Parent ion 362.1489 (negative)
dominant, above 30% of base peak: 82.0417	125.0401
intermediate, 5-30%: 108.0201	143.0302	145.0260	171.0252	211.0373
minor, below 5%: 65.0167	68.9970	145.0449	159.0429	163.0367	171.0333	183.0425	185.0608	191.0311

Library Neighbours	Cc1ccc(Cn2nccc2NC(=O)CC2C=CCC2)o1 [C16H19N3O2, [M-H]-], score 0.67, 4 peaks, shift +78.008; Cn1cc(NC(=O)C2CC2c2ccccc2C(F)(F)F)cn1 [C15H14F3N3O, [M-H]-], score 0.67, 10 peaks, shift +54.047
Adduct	[M-H]-
Formula	C19H20F3N3O
Fragments	211.0373 C11H6F3O-, 125.0401 C10H5-, 108.0201 C4H2N3O-
Groups	amide, benzene ring, pyrazole, trifluoromethyl
Smiles	C1CCCC1n1nccc1NC(=O)C1CC1c1ccccc1C(F)(F)F
Name	N-(1-cyclopentyl-1H-pyrazol-5-yl)-2-[2-(trifluoromethyl)phenyl]cyclopropane-1-carboxamide
Instrument	Bruker timsTOF Pro 2
Collision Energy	60 eV
Ccs	189.6
